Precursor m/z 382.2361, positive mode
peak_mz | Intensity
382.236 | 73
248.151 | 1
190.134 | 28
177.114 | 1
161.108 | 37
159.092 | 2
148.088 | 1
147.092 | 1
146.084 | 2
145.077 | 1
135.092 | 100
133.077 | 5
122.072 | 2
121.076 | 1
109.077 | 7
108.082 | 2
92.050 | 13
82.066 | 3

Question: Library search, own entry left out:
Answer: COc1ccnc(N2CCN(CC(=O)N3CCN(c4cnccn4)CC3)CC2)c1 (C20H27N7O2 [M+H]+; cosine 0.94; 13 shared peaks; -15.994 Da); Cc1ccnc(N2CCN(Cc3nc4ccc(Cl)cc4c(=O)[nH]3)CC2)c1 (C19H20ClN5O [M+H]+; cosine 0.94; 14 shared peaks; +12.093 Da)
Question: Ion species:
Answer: [M+H]+
Question: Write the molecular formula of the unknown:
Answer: C20H27N7O
Question: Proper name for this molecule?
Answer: 2-[4-(4-methylpyridin-2-yl)piperazin-1-yl]-1-[4-(pyrazin-2-yl)piperazin-1-yl]ethan-1-one
Question: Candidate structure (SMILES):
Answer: Cc1ccnc(N2CCN(CC(=O)N3CCN(c4cnccn4)CC3)CC2)c1
Question: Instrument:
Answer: Bruker timsTOF Pro 2
Question: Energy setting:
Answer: stepped 20/40/60 eV
Question: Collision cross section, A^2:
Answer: 195.3
